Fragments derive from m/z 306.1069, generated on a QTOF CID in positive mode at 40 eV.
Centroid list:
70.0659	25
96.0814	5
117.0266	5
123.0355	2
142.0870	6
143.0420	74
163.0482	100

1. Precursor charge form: [M+H]+
2. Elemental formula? C12H14F3N3O3
3. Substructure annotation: carboxylic acid; amide; pyrrolidine; pyrazole; trifluoromethyl
4. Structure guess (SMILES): C1(C(=O)O)CCCN1C(=O)C(C)n1ccc(C(F)(F)F)n1
5. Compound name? 1-{2-[3-(trifluoromethyl)-1H-pyrazol-1-yl]propanoyl}pyrrolidine-2-carboxylic acid
